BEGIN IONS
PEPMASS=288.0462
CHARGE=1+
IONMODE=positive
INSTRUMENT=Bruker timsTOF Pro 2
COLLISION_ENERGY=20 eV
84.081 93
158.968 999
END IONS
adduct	[M+H]+
formula	C12H14ClNO3S
fragments	158.968 C6H4ClOS+, 84.081 C5H10N+
smiles	Cc1csc(C(=O)N(C2CC2)C(C)C(=O)O)c1Cl
